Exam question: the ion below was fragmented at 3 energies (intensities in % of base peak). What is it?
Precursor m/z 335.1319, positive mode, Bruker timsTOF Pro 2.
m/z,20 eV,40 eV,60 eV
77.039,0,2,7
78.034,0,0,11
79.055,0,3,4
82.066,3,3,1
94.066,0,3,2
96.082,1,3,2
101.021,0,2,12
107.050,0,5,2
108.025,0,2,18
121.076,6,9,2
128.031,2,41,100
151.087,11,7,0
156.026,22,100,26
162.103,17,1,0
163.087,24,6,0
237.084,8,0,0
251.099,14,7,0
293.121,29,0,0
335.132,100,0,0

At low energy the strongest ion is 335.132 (C16H17F2N4O2+), but at high energy 128.031 (C6H4F2N+) outgrows it.
adduct: [M+H]+
fragments: 293.121 C14H15F2N4O+, 251.099 C13H13F2N2O+, 162.103 C9H12N3+, 156.026 C7H4F2NO+, 151.087 C8H11N2O+, 128.031 C6H4F2N+, 108.025 C6H3FN+, 78.034 C5H4N+
formula: C16H16F2N4O2
smiles: FC(F)c1ccc(C(=O)N2CCC3CCC32c2nnc(C)o2)cn1
